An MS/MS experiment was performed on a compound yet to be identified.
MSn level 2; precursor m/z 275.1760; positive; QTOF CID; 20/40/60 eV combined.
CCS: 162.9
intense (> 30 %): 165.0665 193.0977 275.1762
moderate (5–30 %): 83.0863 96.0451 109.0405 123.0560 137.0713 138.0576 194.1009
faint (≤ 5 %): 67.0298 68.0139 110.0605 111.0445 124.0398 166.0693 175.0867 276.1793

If [M+H]+ is correct, the neutral compound is 275.1760 - 1.0073 = 274.1687 Da.
Of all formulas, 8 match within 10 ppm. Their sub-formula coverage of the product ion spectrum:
C9H22N8S -0.3 ppm, 59%
C16H22N2O2 +2.2 ppm, 89%
C11H23ClN6 +5.3 ppm, 80%
C16H22N2O2 accounts for m/z 96.0451 as C5H6NO+, something the runner-up C11H23ClN6 cannot do.
Scoring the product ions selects C16H22N2O2 (mass error +2.2 ppm, RDBE 7).
Diagnostic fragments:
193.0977 C10H13N2O2+, loss of C6H10
165.0665 C8H9N2O2+, loss of C8H14
137.0713 C7H9N2O+, loss of C9H14O
123.0560 C6H7N2O+, loss of C10H16O
96.0451 C5H6NO+, loss of C11H17NO
It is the C16H22N2O2 compound drawn as C#CCN(C(=O)c1c(CC)noc1C)C1CCCCC1.
